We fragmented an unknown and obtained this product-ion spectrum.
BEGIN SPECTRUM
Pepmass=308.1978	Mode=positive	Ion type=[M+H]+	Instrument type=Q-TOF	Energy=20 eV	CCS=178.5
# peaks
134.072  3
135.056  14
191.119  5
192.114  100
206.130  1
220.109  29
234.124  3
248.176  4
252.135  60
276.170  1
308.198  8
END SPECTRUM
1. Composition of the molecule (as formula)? C16H25N3O3
2. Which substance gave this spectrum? methyl 2-[(1-tert-butyl-5-cyclopropyl-1H-pyrazol-3-yl)formamido]-2-methylpropanoate
3. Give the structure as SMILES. COC(=O)C(C)(C)NC(=O)c1cc(C2CC2)n(C(C)(C)C)n1
